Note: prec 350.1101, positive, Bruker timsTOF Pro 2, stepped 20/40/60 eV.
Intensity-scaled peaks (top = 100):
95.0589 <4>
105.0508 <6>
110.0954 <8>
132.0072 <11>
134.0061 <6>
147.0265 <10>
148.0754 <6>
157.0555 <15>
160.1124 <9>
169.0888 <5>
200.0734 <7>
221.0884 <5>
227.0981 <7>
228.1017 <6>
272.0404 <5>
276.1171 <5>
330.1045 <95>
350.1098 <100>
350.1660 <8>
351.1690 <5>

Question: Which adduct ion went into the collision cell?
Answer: [M+Na]+
Question: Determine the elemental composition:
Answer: C15H16F3N3O2
Question: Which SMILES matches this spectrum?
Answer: CCCNc1ccc(C(F)(F)F)cc1NC(=O)Cc1ccon1
